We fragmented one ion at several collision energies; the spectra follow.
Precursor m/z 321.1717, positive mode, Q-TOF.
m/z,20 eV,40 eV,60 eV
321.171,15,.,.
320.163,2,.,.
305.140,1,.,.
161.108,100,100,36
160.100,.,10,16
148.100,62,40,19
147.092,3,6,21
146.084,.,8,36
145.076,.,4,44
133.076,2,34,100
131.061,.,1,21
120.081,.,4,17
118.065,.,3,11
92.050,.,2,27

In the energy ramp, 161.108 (C10H13N2+) starts as the base peak and 133.076 (C8H9N2+) ends as it.
1. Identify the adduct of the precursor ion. [M+H]+
2. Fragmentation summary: 161.108 C10H13N2+; 160.100 C10H12N2+; 148.100 C9H12N2+; 147.092 C9H11N2+; 146.084 C9H10N2+; 145.076 C9H9N2+; 133.076 C8H9N2+; 131.061 C8H7N2+
3. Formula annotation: C19H20N4O
4. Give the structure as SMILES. Cc1ccc(-c2nnc(CN3CCN(C)c4ccccc43)o2)cc1
